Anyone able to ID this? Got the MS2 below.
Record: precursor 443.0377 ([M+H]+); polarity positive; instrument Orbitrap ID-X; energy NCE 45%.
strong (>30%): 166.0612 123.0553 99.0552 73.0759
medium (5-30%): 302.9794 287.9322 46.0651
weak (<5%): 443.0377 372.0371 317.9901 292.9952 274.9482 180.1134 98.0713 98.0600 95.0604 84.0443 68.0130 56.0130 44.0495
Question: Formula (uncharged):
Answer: C16H16FIN4O2
Question: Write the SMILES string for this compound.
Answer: CN(C)C=Nc1cc(=O)n(C2CC2)c(=O)n1-c1ccc(I)cc1F
